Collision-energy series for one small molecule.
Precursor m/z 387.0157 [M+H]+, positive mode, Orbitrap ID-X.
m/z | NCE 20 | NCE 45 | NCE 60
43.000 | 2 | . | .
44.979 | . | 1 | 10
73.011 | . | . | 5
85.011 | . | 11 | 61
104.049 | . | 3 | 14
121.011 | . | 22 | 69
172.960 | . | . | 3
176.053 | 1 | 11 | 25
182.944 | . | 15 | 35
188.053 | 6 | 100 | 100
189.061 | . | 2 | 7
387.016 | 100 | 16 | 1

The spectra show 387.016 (C18H16BrN2OS+) as the strongest signal at low energy, with 188.053 (C11H10NS+) taking its place at high energy.
fragments: 188.053 C11H10NS+; 182.944 C7H4BrO+; 176.053 C10H10NS+; 104.049 C7H6N+
formula: C18H15BrN2OS
smiles: Cc1nc(-c2ccccc2)sc1CNC(=O)c1cccc(Br)c1
